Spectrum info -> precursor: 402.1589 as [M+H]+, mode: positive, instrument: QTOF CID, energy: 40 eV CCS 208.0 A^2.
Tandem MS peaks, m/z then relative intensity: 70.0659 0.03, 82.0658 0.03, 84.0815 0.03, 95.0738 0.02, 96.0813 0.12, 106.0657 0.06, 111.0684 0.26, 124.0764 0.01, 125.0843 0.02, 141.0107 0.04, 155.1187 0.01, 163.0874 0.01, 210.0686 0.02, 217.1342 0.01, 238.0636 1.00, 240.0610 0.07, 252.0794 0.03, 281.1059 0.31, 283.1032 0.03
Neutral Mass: 401.1506
Fragments: 281.1059 C14H18ClN2O2+; 238.0636 C12H13ClNO2+; 111.0684 C6H9NO+; 106.0657 C7H8N+; 96.0813 C6H10N+
Formula: C21H24ClN3O3
Smiles: O=C(CN1CCC(NC(=O)COc2ccc(Cl)cc2)CC1)Nc1ccccc1
Name: 2-(4-chlorophenoxy)-N-{1-[(phenylcarbamoyl)methyl]piperidin-4-yl}acetamide
